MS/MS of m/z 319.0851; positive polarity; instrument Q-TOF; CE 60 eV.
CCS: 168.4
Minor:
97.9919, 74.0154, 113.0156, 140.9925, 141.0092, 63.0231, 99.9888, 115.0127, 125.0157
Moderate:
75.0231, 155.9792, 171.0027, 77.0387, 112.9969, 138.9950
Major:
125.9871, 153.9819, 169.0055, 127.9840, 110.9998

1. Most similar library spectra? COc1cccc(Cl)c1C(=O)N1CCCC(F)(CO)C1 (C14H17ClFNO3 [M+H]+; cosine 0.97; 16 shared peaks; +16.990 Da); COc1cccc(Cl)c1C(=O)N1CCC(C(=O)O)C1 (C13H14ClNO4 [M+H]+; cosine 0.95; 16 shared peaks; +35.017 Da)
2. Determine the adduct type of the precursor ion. [M+H]+
3. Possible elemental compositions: C16H15ClN2O3 (+2.2 ppm), C17H18O2S2 (+9.4 ppm), C13H16ClF5O (-9.9 ppm); 77 CHNOPSFCl formulas within 10 ppm
4. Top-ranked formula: C16H15ClN2O3
5. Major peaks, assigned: 169.0055 C8H6ClO2+, 153.9819 C7H3ClO2+, 125.9871 C6H3ClO+, 110.9998 C6H4Cl+, 75.0231 C6H3+
6. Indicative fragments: 77.0387 = phenyl
7. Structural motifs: amide; methoxy; benzene ring; pyridine; aryl chloride
8. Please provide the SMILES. COc1cccc(Cl)c1C(=O)N1CC(C)Oc2ncccc21
